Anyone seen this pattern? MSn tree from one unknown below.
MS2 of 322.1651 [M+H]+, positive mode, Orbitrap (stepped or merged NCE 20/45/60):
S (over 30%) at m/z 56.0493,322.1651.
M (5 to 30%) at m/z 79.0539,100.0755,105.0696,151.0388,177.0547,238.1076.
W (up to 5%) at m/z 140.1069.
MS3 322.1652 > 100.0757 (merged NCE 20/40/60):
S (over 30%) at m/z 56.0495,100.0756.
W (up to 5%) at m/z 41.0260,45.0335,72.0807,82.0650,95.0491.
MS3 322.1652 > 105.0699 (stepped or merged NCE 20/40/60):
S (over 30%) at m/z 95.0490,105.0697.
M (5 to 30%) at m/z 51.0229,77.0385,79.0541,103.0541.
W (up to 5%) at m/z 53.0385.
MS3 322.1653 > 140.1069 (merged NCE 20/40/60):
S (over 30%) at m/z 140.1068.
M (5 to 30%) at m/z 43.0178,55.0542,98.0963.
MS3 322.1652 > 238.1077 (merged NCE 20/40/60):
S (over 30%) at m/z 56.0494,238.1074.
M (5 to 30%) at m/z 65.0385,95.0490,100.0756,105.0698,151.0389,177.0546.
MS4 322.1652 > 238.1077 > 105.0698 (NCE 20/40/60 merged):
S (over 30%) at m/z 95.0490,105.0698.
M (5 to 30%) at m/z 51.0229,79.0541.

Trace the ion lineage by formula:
C17H24NO5+ -(C12H14O4)-> C5H10NO+
C17H24NO5+ -(C9H15NO5)-> C8H9+
C17H24NO5+ -(C9H10O4)-> C8H14NO+
C17H24NO5+ -(C5H8O)-> C12H16NO4+ -(C4H7NO4)-> C8H9+
1. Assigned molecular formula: C17H23NO5
2. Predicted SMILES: O=C(O)c1ccc(OCC(O)CN2CCOCC23CCC3)cc1
3. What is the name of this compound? 4-(2-hydroxy-3-{8-oxa-5-azaspiro[3.5]nonan-5-yl}propoxy)benzoic acid
